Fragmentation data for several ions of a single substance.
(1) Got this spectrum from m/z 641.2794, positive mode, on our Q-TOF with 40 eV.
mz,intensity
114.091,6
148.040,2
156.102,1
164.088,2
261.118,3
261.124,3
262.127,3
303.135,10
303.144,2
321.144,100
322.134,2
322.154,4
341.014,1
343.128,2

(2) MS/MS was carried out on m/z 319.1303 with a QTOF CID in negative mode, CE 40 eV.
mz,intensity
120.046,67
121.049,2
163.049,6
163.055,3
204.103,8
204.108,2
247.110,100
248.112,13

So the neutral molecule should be 320.1361 from 641.2794 as [2M+H]+, 320.1376 from 319.1303 as [M-H]-.
Formula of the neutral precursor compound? C16H20N2O5
Top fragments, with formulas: from the [M-H]- precursor, 247.110 C13H15N2O3-, 204.103 C12H14NO2-, 120.046 C7H6NO-
What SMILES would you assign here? C1CCOC1CN(CCC(=O)O)C(=O)c1cccc(C(N)=O)c1
